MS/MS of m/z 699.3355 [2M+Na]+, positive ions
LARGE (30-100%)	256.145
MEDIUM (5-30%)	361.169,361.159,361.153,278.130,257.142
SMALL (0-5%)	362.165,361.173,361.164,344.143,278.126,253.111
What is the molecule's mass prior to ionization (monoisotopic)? 338.1743
What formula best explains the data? C19H22N4O2
Anyone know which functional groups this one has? amide; tertiary amine; nitrile; benzene ring; piperazine
Molecular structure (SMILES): Cc1cc(CN2CCN(C(=O)CCc3ccc(C#N)cc3)CC2)no1
Instrument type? Bruker timsTOF Pro 2
Collision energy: 40 eV
CCS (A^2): 265.2
